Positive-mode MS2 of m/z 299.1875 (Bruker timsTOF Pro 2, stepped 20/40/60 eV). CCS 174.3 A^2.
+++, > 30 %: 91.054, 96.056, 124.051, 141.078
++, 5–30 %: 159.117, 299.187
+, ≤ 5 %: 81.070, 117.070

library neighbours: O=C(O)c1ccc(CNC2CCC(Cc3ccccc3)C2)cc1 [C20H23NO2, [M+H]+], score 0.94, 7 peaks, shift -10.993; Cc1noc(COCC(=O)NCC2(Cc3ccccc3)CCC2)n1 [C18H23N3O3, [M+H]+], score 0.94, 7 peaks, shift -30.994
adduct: [M+H]+
neutral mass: 298.1794
formula: C17H22N4O
fragments: 159.117 C12H15+; 141.078 C5H9N4O+; 124.051 C5H6N3O+; 96.056 C4H6N3+; 91.054 C7H7+
smiles: C1CCCC1(Cc1ccccc1)NC(=O)CCc1nnc[nH]1
